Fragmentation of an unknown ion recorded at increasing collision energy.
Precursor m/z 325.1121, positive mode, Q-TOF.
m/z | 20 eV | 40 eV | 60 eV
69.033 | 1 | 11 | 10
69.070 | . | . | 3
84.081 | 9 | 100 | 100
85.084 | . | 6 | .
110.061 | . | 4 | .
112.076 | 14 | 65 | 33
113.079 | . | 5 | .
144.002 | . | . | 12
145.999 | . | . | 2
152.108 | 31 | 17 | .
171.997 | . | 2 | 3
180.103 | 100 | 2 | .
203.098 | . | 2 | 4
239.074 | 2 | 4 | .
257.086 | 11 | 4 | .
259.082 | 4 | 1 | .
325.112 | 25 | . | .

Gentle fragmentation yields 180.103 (C10H14NO2+) as the main ion, while stronger fragmentation makes 84.081 (C5H10N+) the main ion.
Adduct	[M+H]+
Fragments	257.086 C12H15ClFN2O+, 180.103 C10H14NO2+, 144.002 C6H4ClFN+, 112.076 C6H10NO+, 84.081 C5H10N+, 69.033 C4H5O+
Formula	C16H18ClFN2O2
Name	N-(4-chloro-3-fluorophenyl)-1-cyclopropanecarbonylpiperidine-3-carboxamide
Smiles	C1C(C(=O)Nc2ccc(Cl)c(F)c2)CCCN1C(=O)C1CC1
